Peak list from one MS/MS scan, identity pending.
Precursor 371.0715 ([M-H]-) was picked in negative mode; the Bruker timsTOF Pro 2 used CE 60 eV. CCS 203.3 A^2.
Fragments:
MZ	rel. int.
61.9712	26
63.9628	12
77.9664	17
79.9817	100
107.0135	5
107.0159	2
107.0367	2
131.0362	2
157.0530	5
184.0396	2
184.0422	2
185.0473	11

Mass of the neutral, [M-H]- basis: 371.0715 + 1.0073 = 372.0788 Da
Accurate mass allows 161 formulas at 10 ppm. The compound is C18H16N2O5S (+2.1 ppm, 12 rings plus double bonds).
Peak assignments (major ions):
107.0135 C6H3O2-, loss of C12H12N2O3S
79.9817 H2NO2S-, loss of C18H13NO3
77.9664 NO2S-, loss of C18H15NO3
63.9628 O2S-, loss of C18H15N2O3
61.9712 NOS-, loss of C18H15NO4
Substructure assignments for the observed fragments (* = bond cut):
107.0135 *C(=O)c1cc(*)c(C)o1
79.9817 *S(N)(=O)=O
77.9664 *S(N)(=O)=O
Annotated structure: 5-methyl-N-(4-phenoxyphenyl)-4-sulfamoylfuran-2-carboxamide (C18H16N2O5S), Cc1oc(C(=O)Nc2ccc(Oc3ccccc3)cc2)cc1S(N)(=O)=O
Alternative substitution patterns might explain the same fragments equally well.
